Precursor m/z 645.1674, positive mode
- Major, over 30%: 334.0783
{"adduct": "[2M+Na]+", "neutral_mass": "311.0882", "formula": "C14H12F3N3O2", "precursor_ion": "C28H24F6N6NaO4+", "rdbe": "9", "instrument": "Bruker timsTOF Pro 2", "collision_energy": "stepped 20/40/60 eV", "ccs": "239.0"}
